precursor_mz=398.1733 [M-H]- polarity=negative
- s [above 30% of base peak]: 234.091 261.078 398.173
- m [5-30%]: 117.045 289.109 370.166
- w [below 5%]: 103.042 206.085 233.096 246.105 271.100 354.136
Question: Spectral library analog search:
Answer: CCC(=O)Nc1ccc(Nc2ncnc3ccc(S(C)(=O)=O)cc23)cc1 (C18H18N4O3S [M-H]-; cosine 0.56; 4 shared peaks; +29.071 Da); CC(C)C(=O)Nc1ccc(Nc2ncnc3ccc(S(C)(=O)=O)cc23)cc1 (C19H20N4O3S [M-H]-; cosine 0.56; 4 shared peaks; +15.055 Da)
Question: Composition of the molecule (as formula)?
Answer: C22H21N7O
Question: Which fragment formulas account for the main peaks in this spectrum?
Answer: 289.109 C17H13N4O-, 261.078 C15H9N4O-, 117.045 C7H5N2-
Question: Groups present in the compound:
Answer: amide; benzene ring
Question: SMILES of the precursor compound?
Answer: c1(-c2nc(-c3ccccc3)n[nH]2)ccc(NC(=O)C2CCc3nnn(C)c3C2)cc1
Question: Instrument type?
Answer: Bruker timsTOF Pro 2
Question: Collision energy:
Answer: 20/40/60 eV combined
Question: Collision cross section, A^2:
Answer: 232.2
